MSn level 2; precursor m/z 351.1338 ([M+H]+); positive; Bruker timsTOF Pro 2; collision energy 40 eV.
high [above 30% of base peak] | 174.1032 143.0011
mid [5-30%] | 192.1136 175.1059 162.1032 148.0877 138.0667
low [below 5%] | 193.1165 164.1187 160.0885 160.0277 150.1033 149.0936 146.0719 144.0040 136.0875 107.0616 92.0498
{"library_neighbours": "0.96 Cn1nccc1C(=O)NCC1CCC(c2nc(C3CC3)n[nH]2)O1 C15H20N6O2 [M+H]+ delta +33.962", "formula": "C15H19ClN6O2", "fragments": "192.1136 C10H14N3O+, 174.1032 C10H12N3+, 164.1187 C9H14N3+, 162.1032 C9H12N3+, 148.0877 C8H10N3+, 143.0011 C5H4ClN2O+, 138.0667 C6H8N3O+, 136.0875 C7H10N3+", "smiles": "Cn1cc(Cl)c(C(=O)NCC2CCC(c3nc(C4CC4)n[nH]3)O2)n1"}
